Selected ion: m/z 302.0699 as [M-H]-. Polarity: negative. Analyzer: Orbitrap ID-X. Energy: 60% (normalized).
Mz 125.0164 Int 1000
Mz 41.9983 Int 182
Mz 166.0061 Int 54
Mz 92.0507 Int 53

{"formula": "C15H14ClN3O2", "fragments": "166.0061 C8H5ClNO-, 125.0164 C7H6Cl-, 92.0507 C6H6N-, 41.9983 CNO-", "diagnostic_ions": "41.9983 = cyanate", "smiles": "O=C(Cc1ccccc1Cl)NNC(=O)Nc1ccccc1"}
